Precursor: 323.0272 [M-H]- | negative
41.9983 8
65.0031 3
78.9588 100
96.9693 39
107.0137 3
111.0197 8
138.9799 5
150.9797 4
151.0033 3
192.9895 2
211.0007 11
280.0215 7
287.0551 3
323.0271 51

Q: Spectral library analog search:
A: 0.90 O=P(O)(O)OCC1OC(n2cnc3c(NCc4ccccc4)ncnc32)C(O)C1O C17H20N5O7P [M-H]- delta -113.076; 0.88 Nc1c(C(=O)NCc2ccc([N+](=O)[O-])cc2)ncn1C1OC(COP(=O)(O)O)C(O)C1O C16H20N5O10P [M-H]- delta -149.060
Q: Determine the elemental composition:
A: C9H13N2O9P
Q: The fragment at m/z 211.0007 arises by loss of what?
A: C4H4N2O2
Q: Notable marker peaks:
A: 96.9693 = dihydrogen phosphate, 78.9588 = metaphosphate, 41.9983 = cyanate
Q: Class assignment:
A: Pyrimidine ribonucleotides
Q: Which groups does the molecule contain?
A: alcohol; phosphate; pyrimidine
Q: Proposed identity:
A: Uridine 5'-monophosphate
Q: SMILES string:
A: O=c1ccn(C2OC(COP(=O)(O)O)C(O)C2O)c(=O)[nH]1
Q: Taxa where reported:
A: Homo sapiens, Caenorhabditis elegans, Escherichia coli
Q: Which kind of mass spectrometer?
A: Orbitrap ID-X, MSn scans merged into one pseudo-MS2
Q: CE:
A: stepped or merged NCE 20/30/40/60
